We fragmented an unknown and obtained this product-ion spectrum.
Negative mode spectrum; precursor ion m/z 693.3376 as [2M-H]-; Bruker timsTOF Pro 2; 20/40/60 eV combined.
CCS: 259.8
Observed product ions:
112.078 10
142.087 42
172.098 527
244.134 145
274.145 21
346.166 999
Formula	C19H25NO5
Smiles	O=C(O)CCN(C(=O)CC1OCCc2ccccc21)C1CCOCC1
